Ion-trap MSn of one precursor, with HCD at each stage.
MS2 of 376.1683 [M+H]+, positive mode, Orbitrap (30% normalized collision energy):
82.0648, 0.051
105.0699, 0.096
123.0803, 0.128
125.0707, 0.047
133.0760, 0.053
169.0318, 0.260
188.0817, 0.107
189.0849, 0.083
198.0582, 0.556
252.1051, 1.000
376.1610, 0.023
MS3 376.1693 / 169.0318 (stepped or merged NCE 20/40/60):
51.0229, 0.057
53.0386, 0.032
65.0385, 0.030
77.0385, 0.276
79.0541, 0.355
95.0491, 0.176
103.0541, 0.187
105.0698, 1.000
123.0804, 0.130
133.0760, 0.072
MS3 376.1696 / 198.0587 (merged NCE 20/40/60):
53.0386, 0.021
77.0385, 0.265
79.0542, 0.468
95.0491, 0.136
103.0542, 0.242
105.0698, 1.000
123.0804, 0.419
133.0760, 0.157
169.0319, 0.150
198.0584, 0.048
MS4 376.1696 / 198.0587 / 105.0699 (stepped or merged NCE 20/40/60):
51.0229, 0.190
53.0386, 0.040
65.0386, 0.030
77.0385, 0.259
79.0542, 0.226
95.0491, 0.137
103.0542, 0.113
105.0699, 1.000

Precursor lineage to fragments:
C19H26N3O3S+, minus C11H17N3O gives C8H9O2S+
C19H26N3O3S+, minus C10H14N2O gives C9H12NO2S+, minus CH3NO2S gives C8H9+
{"formula": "C19H25N3O3S", "smiles": "Cc1ccc(C)c(S(=O)(=O)N2CCCC(Oc3cc(C)nc(C)n3)C2)c1"}
